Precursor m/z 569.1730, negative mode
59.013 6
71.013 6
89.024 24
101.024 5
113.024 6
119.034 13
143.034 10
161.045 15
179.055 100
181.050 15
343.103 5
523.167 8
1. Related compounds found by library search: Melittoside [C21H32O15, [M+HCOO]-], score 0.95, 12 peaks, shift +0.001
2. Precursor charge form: [M+HCOO]-
3. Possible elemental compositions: C17H33N8O5PS2 (-0.9 ppm), C21H32O15 (+1.3 ppm), C15H31ClF6N6O3S (-4.4 ppm); 233 CHNOPSFCl formulas within 5 ppm
4. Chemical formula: C21H32O15
5. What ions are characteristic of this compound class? 113.024 = hexuronic-acid or hexose ring fragment; 59.013 = acetate or sugar cross-ring ion
6. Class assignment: Organic oxygen compounds > Organooxygen compounds
7. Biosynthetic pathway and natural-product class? Terpenoids; Monoterpenoids; Iridoids monoterpenoids
8. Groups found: alcohol, glycoside, epoxide
9. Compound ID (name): Rehmannioside A
10. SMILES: OCC1OC(OCC2OC(OC3OC=CC4C(O)C5OC5(CO)C34)C(O)C(O)C2O)C(O)C(O)C1O
11. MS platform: Orbitrap ID-X
12. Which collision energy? NCE 15%
